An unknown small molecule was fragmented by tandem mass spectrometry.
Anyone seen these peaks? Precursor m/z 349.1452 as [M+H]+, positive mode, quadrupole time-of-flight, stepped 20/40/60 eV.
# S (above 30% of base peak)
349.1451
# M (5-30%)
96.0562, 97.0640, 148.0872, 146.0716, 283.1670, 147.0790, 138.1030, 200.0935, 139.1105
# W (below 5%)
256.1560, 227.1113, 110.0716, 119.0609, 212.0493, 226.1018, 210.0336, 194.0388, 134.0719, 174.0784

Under [M+H]+, neutral M equals 349.1452 - 1.0073 = 348.1379 Da.
79 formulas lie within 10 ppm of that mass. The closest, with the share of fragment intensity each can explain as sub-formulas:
C12H21FN6O3S -0.2 ppm, 96%
C13H25N4O3PS -1.7 ppm, 100%
C15H20N6O2S +3.1 ppm, 100%
C19H24O4S -4.6 ppm, 91%
Tie-break: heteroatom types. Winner C15H20N6O2S (+3.1 ppm, RDBE 9); runner-up C13H25N4O3PS needs more element kinds.
Fragment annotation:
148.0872 C8H10N3+, loss of C7H11N3O2S
146.0716 C8H8N3+, loss of C7H13N3O2S
138.1030 C7H12N3+, loss of C8H9N3O2S
110.0716 C5H8N3+, loss of C10H13N3O2S
96.0562 C4H6N3+, loss of C11H15N3O2S
So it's c1nc2c(cc1S(=O)(=O)Nc1cc(CCCC)n[nH]1)c(C)nn2C, which fits C15H20N6O2S.
